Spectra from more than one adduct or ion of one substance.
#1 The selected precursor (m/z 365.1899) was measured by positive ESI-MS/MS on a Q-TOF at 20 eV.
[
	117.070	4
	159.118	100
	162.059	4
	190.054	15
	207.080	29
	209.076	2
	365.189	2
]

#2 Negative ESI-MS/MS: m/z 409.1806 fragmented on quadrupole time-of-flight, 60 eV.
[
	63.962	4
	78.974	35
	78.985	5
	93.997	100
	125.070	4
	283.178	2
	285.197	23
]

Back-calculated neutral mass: 364.1826 from 365.1899 as [M+H]+, 364.1824 from 409.1806 as [M+HCOO]-.
1. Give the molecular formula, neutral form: C19H28N2O3S
2. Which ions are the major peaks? from the [M+H]+ precursor, 190.054 C7H12NO3S+, 162.059 C6H12NO2S+, 159.118 C12H15+, 117.070 C9H9+
3. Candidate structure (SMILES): C1(C)(C)CCC(NC(=O)C2CCN(S(C)(=O)=O)CC2)c2ccccc21
